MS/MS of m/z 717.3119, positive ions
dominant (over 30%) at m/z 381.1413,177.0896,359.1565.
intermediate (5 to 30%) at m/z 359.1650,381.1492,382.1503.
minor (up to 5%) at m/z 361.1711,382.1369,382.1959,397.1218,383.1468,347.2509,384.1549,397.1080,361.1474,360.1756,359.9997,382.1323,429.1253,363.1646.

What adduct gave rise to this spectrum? [2M+H]+. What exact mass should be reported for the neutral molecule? 358.1529. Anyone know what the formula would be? C19H22N2O5. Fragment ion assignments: 177.0896 C11H13O2+. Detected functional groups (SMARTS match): amide; benzene ring; furan. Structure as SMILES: CC(NC(=O)c1ccoc1)C(=O)NC(C)c1ccc2c(c1)OCCCO2. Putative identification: N-[1-(3,4-dihydro-2H-1,5-benzodioxepin-7-yl)ethyl]-2-[(furan-3-yl)formamido]propanamide. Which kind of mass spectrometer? Bruker timsTOF Pro 2. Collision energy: 20 eV. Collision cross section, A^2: 262.2.
